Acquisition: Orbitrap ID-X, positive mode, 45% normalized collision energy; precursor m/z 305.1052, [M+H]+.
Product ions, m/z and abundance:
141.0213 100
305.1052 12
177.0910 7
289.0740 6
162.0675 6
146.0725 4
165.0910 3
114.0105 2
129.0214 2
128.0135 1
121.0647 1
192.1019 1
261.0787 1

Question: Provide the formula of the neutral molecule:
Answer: C16H17ClN2O2
Question: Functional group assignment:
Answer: methoxy, aniline nitrogen, benzene ring, pyridine, aryl chloride
Question: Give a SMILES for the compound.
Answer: C1CN(c2ccncc2Cl)Cc2cc(OC)c(OC)cc21
